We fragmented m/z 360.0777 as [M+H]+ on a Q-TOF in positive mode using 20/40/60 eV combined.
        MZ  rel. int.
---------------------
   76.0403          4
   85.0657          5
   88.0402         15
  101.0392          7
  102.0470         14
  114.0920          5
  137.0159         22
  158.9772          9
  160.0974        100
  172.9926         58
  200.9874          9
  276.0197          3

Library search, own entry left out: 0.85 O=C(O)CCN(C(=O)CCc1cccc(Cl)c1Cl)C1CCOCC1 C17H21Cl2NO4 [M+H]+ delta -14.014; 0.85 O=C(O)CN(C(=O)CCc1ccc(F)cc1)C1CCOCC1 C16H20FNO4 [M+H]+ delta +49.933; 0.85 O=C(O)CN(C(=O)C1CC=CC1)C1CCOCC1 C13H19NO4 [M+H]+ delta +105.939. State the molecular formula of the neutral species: C16H19Cl2NO4. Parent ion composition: C16H20Cl2NO4+. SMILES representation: O=C(O)CN(C(=O)CCc1cccc(Cl)c1Cl)C1CCOCC1.
